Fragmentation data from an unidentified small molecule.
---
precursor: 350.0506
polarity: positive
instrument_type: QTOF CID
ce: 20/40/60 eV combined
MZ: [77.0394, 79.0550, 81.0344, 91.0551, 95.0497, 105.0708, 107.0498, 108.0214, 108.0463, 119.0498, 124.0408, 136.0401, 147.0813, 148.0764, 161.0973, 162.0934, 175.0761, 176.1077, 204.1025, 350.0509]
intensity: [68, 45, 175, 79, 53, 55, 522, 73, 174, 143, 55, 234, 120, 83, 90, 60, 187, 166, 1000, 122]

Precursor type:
[M+H]+
Assigned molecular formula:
C15H16BrN3O2
Predicted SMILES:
O=C(c1ccc(Cn2cc(Br)cn2)o1)N1CCC12CCC2
